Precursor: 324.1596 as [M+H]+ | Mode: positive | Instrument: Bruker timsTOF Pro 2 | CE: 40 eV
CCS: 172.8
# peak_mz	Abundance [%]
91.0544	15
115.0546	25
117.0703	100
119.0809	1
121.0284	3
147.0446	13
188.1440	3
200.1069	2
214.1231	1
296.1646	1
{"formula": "C20H21NO3", "smiles": "C1Oc2ccccc2OC1CN(C)C(=O)C1(c2ccccc2)CC1", "name": "N-[(2,3-dihydro-1,4-benzodioxin-2-yl)methyl]-N-methyl-1-phenylcyclopropane-1-carboxamide"}
